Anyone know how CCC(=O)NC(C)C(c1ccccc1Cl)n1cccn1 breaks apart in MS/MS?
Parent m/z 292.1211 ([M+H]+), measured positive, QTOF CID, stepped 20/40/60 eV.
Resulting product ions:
<masses>115.0548 116.0626 117.0584 132.0813 151.0317 168.0581 224.0844 292.1219</masses>
<heights>114 128 89 132 38 999 207 24</heights>
<label>"C9H7+" "C9H8+" "" "C9H10N+" "C9H8Cl+" "C9H11ClN+" "C12H15ClNO+" "C15H19ClN3O+"</label>
